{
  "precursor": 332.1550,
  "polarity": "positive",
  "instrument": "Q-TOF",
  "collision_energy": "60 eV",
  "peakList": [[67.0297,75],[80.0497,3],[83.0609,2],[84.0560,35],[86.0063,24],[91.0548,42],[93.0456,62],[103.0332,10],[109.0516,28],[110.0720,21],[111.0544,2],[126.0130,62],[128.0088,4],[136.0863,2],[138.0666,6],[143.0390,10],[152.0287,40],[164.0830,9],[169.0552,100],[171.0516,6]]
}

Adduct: [M+H]+
Neutral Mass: 331.1467
Precursor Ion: C16H22N5OS+
Fragments: 169.0552 C6H9N4S+; 152.0287 C6H6N3S+; 143.0390 C4H7N4S+; 126.0130 C4H4N3S+; 109.0516 C4H5N4+; 91.0548 C7H7+; 86.0063 C3H4NS+
Diagnostic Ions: 91.0548 = benzyl/tropylium
Formula: C16H21N5OS
Rdbe: 9
Groups: amide, aniline nitrogen, thioether, benzene ring, pyrimidine
Smiles: CC(Sc1nc(N)cc(N)n1)C(=O)NCC(C)c1ccccc1
